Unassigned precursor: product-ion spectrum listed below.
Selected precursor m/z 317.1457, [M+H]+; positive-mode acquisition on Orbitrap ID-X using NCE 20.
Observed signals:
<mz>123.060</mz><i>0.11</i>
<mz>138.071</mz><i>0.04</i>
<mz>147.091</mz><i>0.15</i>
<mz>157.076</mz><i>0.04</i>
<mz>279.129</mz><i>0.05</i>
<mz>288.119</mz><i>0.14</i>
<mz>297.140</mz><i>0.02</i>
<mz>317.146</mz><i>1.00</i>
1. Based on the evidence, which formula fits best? C18H18F2N2O
2. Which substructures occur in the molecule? amide; secondary amine; benzene ring; aryl fluoride
3. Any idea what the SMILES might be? C1NCCc2c1ccc(NC(=O)C(C)c1ccccc1F)c2F
